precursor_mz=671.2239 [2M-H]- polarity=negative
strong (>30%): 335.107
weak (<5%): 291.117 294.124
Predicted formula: C16H20N2O4S
Which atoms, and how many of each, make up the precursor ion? C32H39N4O8S2-
Instrument: Bruker timsTOF Pro 2
Which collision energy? 20 eV
CCS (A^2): 244.2
